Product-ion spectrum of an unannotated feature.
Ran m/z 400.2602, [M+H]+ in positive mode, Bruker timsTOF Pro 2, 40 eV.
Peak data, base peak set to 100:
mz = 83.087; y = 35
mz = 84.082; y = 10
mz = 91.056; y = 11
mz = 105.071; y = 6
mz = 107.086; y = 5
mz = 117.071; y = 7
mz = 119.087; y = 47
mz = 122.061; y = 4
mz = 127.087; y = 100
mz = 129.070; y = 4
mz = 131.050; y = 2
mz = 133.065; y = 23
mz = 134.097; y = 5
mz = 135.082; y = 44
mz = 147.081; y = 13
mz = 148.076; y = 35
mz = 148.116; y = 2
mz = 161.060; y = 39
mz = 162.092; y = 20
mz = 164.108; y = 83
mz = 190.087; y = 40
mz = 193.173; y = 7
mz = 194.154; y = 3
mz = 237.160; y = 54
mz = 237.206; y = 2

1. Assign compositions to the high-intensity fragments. 237.160 C13H21N2O2+, 164.108 C10H14NO+, 135.082 C9H11O+, 127.087 C6H11N2O+, 119.087 C9H11+
2. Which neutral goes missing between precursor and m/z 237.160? C10H13NO
3. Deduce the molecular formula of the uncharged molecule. C23H33N3O3
4. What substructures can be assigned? amide, urea, piperidine, furan
5. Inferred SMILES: CC1=C(c2ccco2)CN(C(=O)NC2CCN(C(=O)C3CCCCC3)CC2)CC1
